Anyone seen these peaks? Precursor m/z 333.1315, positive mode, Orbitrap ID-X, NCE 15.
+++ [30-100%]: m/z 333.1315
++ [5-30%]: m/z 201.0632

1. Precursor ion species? [M+H]+
2. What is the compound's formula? C17H15F3N4
3. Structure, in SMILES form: C1C(n2c(C)nc3ccccc32)CN1c1cc(C(F)(F)F)ccn1
